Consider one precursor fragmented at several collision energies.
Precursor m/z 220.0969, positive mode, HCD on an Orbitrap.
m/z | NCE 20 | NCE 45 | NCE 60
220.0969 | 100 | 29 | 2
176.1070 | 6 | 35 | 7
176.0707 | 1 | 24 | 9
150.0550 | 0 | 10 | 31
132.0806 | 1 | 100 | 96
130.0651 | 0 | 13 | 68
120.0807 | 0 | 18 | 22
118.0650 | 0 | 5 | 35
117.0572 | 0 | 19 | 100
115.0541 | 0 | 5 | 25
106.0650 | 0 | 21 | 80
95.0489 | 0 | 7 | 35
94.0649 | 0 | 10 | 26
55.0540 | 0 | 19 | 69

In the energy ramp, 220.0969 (C12H14NO3+) starts as the base peak and 117.0572 (C8H7N+) ends as it.
adduct: [M+H]+
fragments: 176.1070 C11H14NO+; 176.0707 C10H10NO2+; 150.0550 C8H8NO2+; 132.0806 C9H10N+; 130.0651 C9H8N+; 120.0807 C8H10N+; 118.0650 C8H8N+; 117.0572 C8H7N+
formula: C12H13NO3
smiles: O=C(O)c1ccc(N2CCCCC2=O)cc1
